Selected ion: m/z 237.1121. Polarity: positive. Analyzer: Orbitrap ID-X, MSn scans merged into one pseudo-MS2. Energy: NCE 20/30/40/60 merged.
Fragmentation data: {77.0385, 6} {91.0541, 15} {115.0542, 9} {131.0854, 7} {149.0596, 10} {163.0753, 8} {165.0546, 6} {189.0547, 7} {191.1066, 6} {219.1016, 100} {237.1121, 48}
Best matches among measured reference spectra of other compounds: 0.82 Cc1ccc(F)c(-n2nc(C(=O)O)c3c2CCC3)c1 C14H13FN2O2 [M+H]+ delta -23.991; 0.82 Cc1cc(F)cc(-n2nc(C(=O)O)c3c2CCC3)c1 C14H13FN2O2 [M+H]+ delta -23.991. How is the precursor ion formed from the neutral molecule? [M+H-H2O]+. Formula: C13H18O5. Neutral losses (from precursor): H2O (water) to 219.1016. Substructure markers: 91.0541 = benzyl/tropylium, 77.0385 = phenyl. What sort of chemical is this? Carbonyl compounds. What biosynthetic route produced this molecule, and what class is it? Polyketides; Phloroglucinols. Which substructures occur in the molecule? ketone, phenol, alcohol, methoxy, benzene ring. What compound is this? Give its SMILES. C(CC)C(=O)c1c(OC)cc(O)c(CCO)c1O. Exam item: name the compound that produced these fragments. Phomalone. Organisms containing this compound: Leptosphaeria etheridgei.
